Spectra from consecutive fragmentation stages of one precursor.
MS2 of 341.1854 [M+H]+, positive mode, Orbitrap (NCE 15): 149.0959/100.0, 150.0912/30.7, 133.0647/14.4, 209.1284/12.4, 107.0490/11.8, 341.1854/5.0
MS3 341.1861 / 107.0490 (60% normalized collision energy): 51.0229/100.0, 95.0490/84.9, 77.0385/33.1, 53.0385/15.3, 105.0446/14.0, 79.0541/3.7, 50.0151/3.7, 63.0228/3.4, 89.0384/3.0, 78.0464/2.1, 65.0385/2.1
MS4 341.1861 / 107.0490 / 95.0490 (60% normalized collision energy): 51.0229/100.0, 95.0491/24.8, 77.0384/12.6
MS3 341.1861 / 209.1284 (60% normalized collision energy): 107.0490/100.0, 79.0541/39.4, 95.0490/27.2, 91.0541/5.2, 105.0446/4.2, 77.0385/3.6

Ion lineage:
C20H25N2O3+, minus C13H18N2O2 gives C7H7O+, minus C gives C6H7O+
C20H25N2O3+, minus C9H8O gives C11H17N2O2+
formula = C20H24N2O3
smiles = CC(C)Oc1ccccc1CNC(=O)NC1c2ccccc2CC1O
